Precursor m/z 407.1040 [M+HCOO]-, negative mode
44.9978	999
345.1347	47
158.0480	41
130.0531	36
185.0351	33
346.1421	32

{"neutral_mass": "362.1062", "candidate_formulas": "C17H14N8S (-1.1 ppm), C16H15F5N2O2 (+1.2 ppm), C14H20F2N4OS2 (+3.1 ppm), C14H20F5O3P (-3.4 ppm); 60 CHNOPSFCl formulas within 5 ppm", "formula": "C17H14N8S", "precursor_ion": "C18H15N8O2S-", "smiles": "c1(-c2ccc3nnc(Sc4ccc5nn(C)cc5c4)n3n2)cnn(C)c1", "name": "c-Met inhibitor 1", "instrument": "Orbitrap ID-X", "collision_energy": "60% (normalized)"}
